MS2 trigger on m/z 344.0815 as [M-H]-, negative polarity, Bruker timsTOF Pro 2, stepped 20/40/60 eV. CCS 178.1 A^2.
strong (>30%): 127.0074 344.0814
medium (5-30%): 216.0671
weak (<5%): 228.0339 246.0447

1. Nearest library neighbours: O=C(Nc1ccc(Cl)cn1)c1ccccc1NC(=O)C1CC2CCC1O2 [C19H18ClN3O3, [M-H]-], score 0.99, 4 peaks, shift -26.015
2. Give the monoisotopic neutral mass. 345.0880
3. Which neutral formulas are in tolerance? C17H16ClN3O3 (+2.2 ppm), C9H17ClF5N3O3 (+2.7 ppm), C12H13F6N3O2 (-7.0 ppm), C9H21FN5O2PS2 (+8.5 ppm), C15H15ClF3N3O (+9.3 ppm); 85 CHNOPSFCl formulas within 10 ppm
4. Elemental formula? C17H16ClN3O3
5. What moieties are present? amide; benzene ring; pyridine; aryl chloride
6. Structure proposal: c1(NC(=O)C2CCOC2)ccccc1C(=O)Nc1ccc(Cl)cn1
